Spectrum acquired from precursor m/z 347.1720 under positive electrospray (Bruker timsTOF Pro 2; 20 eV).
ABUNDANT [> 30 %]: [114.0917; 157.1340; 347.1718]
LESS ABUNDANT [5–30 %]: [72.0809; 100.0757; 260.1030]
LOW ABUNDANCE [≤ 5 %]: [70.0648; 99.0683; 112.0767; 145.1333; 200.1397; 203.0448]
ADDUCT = [M+H]+
NEUTRAL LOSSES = C4H9NO (morpholine) to 260.1030
FORMULA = C17H22N4O4
GROUPS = tertiary amine; benzene ring; morpholine
SMILES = CN(CCN1CCOCC1)Cc1nc(-c2ccc3c(c2)OCO3)no1
NAME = {[3-(1,3-dioxaindan-5-yl)-1,2,4-oxadiazol-5-yl]methyl}(methyl)[2-(morpholin-4-yl)ethyl]amine
